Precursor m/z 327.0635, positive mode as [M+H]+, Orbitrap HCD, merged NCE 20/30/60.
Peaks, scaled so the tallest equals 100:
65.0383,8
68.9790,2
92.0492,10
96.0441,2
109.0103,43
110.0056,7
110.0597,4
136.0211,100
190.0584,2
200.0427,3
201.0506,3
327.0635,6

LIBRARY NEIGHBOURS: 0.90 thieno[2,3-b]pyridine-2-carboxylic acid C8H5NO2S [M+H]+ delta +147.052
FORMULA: C12H9F3N6S
SMILES: FC(F)(F)c1ccnc(NCc2cn(-c3cccs3)nn2)n1
